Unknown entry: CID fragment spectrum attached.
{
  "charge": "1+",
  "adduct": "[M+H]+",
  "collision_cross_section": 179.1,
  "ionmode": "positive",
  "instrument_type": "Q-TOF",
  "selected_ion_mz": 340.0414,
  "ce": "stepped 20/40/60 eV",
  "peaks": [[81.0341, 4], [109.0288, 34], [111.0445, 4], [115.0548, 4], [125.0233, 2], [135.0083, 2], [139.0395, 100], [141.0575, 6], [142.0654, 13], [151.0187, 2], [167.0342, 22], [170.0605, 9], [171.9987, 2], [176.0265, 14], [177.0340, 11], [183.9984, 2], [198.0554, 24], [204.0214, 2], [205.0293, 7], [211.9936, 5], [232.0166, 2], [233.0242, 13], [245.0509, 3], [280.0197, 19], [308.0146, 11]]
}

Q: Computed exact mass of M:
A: 339.0332
Q: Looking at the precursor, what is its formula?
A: C15H15ClNO4S+
Q: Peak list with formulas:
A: 280.0197 C13H11ClNO2S+; 198.0554 C12H8NO2+; 167.0342 C8H7O4+; 139.0395 C7H7O3+; 109.0288 C6H5O2+
Q: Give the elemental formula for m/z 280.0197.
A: C13H11ClNO2S+
Q: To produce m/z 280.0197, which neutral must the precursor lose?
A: C2H4O2
Q: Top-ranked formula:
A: C15H14ClNO4S
Q: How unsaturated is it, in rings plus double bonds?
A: 9
Q: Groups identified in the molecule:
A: ester, amide, methoxy, thioether, benzene ring, furan, aryl chloride
Q: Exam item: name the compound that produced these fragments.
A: methyl 2-(3-{[3-chloro-4-(methylsulfanyl)phenyl]carbamoyl}furan-2-yl)acetate
Q: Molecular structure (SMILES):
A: COC(=O)Cc1occc1C(=O)Nc1ccc(SC)c(Cl)c1
